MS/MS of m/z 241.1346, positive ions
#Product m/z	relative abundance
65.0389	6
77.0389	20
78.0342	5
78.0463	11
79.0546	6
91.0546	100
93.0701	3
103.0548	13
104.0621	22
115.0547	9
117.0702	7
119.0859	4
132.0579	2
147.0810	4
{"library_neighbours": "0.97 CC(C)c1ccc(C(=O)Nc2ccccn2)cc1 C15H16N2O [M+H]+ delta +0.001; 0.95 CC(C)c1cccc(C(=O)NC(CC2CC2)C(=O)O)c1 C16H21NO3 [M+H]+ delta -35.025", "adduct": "[M+H-H2O]+", "neutral_mass": "258.1368", "formula": "C15H18N2O2", "smiles": "Cc1noc(C)c1NC(=O)CCCc1ccccc1", "instrument": "Bruker timsTOF Pro 2", "collision_energy": "60 eV", "ccs": "159.2"}
